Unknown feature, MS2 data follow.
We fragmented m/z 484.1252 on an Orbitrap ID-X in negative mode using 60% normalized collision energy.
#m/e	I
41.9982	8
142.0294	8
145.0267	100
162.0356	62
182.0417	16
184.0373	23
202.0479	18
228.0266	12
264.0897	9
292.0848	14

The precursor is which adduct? [M+HCOO]-. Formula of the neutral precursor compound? C21H21ClF3N3O2. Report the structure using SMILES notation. O=C(CNC(=O)c1cccc(C(F)(F)F)c1)NC1CCN(Cc2ccc(Cl)cc2)C1. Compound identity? CCR2 antagonist 4.
